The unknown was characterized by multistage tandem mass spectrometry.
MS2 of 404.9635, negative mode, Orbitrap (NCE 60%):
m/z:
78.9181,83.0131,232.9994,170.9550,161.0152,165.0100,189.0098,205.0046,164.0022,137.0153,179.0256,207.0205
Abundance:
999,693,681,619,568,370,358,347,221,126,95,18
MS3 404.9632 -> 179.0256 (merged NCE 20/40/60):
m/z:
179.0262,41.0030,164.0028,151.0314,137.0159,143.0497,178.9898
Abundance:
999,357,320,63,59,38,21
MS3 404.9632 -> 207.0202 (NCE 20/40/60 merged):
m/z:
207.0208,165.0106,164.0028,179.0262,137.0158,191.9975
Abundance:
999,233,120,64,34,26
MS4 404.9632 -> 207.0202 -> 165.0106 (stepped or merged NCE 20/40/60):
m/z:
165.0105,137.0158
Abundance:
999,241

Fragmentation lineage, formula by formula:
C17H11BrClN2O3- -(C6H8BrClO2)-> C11H3N2O-
Name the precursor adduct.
[M-H]-
Composition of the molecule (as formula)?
C17H12BrClN2O3
What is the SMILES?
CC(=O)C1=C(O)C(=O)N(c2ccc(Br)cn2)C1c1ccc(Cl)cc1
